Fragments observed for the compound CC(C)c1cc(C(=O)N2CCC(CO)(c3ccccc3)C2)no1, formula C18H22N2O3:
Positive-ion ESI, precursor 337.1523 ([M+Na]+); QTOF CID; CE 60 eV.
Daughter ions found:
big peaks: 91.0547 [C7H7+]. mid-size peaks: 127.0545 [C10H7+]	128.0620 [C10H8+]. small peaks: 77.0386 [C6H5+]	115.0546 [C9H7+]	117.0700 [C9H9+]	127.0523	128.0541	132.0904	143.0745 [C10H9N+]	158.0976 [C11H12N+].
Collision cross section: 191.7
